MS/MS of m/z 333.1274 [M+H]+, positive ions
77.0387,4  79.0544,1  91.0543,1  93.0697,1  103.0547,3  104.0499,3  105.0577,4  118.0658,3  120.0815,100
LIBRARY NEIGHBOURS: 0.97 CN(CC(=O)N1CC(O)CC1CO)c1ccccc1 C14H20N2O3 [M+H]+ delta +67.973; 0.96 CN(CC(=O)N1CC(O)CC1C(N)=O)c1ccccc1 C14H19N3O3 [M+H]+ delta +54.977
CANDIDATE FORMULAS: C17H20N2O3S (+2.0 ppm), C8H25N6O2PS2 (-5.1 ppm), C14H21F5OS (-9.6 ppm); 73 CHNOPSFCl formulas within 10 ppm
FORMULA: C17H20N2O3S
DIAGNOSTIC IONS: 77.0387 = phenyl
SMILES: COc1cccc(S(=O)(=O)N2CCN(c3ccccc3)CC2)c1
INSTRUMENT: Bruker timsTOF Pro 2
COLLISION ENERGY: 60 eV
CCS: 175.9
